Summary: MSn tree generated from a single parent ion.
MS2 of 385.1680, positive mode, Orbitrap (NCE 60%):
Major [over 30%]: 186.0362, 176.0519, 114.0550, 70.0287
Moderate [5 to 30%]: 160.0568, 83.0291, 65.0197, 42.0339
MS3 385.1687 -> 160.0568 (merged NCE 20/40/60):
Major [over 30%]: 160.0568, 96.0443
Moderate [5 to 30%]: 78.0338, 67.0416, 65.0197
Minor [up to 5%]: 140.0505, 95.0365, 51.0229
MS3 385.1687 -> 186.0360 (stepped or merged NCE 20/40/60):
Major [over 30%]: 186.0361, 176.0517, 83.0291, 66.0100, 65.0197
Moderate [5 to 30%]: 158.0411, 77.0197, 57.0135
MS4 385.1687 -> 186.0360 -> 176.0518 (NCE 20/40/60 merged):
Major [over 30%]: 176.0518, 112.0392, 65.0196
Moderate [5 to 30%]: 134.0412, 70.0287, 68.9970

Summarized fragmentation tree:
C17H23F2N4O4+ -(C10H15N3O3)-> C7H8F2NO+
C17H23F2N4O4+ -(C9H17N3O2)-> C8H6F2NO2+
Q: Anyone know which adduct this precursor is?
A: [M+H]+
Q: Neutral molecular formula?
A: C17H22F2N4O4
Q: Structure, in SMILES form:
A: O=C(c1ccnc(OCC(F)F)c1)N1CCN(C(=O)N2CCOCC2)CC1
